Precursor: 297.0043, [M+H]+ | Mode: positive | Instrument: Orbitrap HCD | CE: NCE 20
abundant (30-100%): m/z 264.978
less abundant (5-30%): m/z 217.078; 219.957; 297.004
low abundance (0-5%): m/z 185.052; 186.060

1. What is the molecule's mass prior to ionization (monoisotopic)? 295.9972
2. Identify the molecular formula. C9H11BrF2N2O2
3. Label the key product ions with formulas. 264.978 C8H8BrF2N2O+, 219.957 C7H5BrF2N+, 217.078 C9H11F2N2O2+, 186.060 C8H8F2N2O+
4. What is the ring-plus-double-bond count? 4
5. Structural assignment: COC(=O)c1cc(Br)cn1CC(F)(F)CN
